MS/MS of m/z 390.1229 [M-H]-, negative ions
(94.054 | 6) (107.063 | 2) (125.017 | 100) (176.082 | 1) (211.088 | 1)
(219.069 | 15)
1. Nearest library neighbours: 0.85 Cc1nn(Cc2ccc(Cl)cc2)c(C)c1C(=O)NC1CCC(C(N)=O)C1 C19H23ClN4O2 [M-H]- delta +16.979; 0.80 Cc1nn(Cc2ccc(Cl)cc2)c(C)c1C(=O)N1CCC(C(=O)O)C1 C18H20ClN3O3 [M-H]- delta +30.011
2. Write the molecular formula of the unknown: C19H22ClN3O4
3. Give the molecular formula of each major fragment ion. 219.069 C12H12ClN2-, 125.017 C7H6Cl-, 94.054 C5H6N2-
4. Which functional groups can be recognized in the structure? carboxylic acid; amide; benzene ring; morpholine; pyrazole; aryl chloride
5. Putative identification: 2-(4-{1-[(2-chlorophenyl)methyl]-3,5-dimethyl-1H-pyrazole-4-carbonyl}morpholin-2-yl)acetic acid
6. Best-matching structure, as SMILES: Cc1nn(Cc2ccccc2Cl)c(C)c1C(=O)N1CCOC(CC(=O)O)C1
7. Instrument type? Bruker timsTOF Pro 2
8. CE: 60 eV
9. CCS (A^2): 199.2
